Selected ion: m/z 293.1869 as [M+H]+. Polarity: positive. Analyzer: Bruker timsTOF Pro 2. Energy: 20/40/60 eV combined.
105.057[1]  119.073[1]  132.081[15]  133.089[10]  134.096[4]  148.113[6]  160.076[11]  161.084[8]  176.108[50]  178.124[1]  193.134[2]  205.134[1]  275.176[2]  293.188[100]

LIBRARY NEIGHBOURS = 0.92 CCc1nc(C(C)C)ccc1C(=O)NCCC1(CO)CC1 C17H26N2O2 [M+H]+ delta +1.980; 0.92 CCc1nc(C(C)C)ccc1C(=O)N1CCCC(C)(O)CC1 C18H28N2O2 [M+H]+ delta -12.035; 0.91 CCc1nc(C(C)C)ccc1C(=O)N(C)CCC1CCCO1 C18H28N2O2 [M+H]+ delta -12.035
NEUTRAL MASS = 292.1787
FORMULA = C16H24N2O3
FRAGMENTS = 176.108 C11H14NO+; 160.076 C10H10NO+; 132.081 C9H10N+
GROUPS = amide, alcohol, pyridine
SMILES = CCc1nc(C(C)C)ccc1C(=O)NCC1(O)CCOC1
